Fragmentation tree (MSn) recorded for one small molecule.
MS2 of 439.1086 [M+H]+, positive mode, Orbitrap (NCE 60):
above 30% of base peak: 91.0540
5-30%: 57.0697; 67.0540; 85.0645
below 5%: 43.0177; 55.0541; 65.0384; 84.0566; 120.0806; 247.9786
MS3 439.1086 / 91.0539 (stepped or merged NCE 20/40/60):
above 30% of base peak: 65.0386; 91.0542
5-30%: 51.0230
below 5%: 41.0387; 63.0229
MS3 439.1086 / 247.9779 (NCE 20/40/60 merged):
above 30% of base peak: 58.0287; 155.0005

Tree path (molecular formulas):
C20H24ClN2O5S+, minus C13H17ClN2O5S gives C7H7+
C20H24ClN2O5S+, minus C12H17NO gives C8H7ClNO4S+
Q: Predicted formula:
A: C20H23ClN2O5S
Q: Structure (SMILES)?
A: O=C(COc1ccc(S(=O)(=O)NCc2ccccc2)cc1Cl)NCC1CCCO1
